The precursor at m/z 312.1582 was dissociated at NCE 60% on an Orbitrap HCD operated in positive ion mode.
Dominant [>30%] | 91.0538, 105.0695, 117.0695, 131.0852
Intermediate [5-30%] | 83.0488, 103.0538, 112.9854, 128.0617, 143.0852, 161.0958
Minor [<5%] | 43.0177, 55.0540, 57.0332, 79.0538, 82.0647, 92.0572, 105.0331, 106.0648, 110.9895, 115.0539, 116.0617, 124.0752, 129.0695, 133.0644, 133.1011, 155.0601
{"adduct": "[M+H-H2O]+", "formula": "C19H23NO4", "smiles": "Cc1ccc(C(O)CNC(=O)C2(c3ccccc3)CCOCC2)o1"}
